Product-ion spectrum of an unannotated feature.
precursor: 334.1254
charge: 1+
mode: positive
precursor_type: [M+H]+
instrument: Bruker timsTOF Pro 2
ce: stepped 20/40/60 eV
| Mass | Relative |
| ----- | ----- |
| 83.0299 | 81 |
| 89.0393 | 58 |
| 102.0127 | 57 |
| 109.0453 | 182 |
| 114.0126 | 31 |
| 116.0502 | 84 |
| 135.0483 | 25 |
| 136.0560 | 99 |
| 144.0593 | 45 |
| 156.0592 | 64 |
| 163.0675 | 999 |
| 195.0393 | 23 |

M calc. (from [M+H]+): 334.1254 - 1.0073 = 333.1181 Da
Of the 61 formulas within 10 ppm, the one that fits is C14H16FN7S (+2.8 ppm, RDBE 10).
Major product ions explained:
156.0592 C6H10N3S+, loss of C8H7FN4
144.0593 C5H10N3S+, loss of C9H7FN4
109.0453 C7H6F+, loss of C7H11N7S; fluorobenzyl
102.0127 C2H4N3S+, loss of C12H13FN4
89.0393 C7H5+, loss of C7H12FN7S
For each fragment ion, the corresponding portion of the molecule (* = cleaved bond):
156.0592 *CSc1nncn1C(C)C
144.0593 *Sc1nncn1C(C)C
109.0453 *c1cc(C)ccc1F
102.0127 *Sc1nncn1*
The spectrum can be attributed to 1-(2-fluoro-5-methylphenyl)-5-({[4-(propan-2-yl)-4H-1,2,4-triazol-3-yl]sulfanyl}methyl)-1H-1,2,3,4-tetrazole, C14H16FN7S, Cc1ccc(F)c(-n2nnnc2CSc2nncn2C(C)C)c1.
